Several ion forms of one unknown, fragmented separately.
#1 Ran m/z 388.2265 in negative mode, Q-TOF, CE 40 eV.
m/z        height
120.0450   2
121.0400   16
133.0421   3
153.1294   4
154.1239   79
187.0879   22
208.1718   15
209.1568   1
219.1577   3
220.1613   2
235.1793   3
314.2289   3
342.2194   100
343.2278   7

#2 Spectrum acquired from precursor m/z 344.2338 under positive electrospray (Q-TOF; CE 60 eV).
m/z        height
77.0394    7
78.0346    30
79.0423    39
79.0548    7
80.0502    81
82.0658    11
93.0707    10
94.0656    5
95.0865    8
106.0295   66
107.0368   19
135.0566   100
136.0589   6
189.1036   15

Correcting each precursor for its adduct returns 343.2283 from 388.2265 as [M+HCOO]-; 343.2265 from 344.2338 as [M+H]+.
FORMULA	C20H29N3O2
FRAGMENTS	from the [M+H]+ precursor, 135.0566 C7H7N2O+; 106.0295 C6H4NO+; 80.0502 C5H6N+; 79.0423 C5H5N+; 78.0346 C5H4N+
SMILES	O=C(CCC1CCCCC1)NC1CCN(C(=O)c2ccncc2)CC1
